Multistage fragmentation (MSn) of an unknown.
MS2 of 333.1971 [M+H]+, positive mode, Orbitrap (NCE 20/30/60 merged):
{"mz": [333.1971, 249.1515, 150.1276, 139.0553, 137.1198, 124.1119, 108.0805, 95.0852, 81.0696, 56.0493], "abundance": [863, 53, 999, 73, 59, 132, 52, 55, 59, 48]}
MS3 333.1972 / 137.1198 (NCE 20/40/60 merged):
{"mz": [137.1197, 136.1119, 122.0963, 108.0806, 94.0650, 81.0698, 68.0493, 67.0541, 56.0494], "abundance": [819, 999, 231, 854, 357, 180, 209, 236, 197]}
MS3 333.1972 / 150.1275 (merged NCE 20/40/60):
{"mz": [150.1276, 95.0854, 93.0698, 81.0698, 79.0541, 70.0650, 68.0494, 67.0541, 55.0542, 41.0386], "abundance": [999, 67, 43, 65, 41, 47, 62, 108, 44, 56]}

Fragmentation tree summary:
C19H26FN2O2+, minus C10H11FNO2 gives C9H15N+
C19H26FN2O2+, minus C9H10FNO2 gives C10H16N+
Question: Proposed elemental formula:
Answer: C19H25FN2O2
Question: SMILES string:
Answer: CC(Oc1ccccc1F)C(=O)N1CC(N2CC3CCCC3C2)C1
